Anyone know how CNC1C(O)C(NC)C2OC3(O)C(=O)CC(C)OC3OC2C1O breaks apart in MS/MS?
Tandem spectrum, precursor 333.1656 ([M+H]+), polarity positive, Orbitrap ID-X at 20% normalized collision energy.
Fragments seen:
333.1653 100 C14H25N2O7+
158.0807 14 C7H12NO3+
116.0702 14 C5H10NO2+
98.0596 9 C5H8NO+
140.0702 6 C7H10NO2+
189.1230 6 C8H17N2O3+
315.1545 4 C14H23N2O6+
100.0753 2 C5H10NO+
302.1236 2 C13H20NO7+
153.1017 2 C8H13N2O+
